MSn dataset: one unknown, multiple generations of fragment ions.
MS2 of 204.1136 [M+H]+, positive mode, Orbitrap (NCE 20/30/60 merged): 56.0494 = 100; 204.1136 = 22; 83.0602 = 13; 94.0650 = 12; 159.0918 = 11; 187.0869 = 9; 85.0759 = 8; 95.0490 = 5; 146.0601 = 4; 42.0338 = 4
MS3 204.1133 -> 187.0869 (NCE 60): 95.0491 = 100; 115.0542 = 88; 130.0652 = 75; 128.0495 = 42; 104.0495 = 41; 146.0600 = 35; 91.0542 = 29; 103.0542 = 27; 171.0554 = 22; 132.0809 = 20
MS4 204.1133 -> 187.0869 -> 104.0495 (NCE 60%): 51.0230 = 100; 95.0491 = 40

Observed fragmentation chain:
C11H14N3O+ -(H3N)-> C11H11N2O+
Q: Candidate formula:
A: C11H13N3O
Q: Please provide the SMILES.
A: c1ccccc1-n1c(=O)c(N)c(C)n1C
Q: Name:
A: 4-Aminoantipyrine
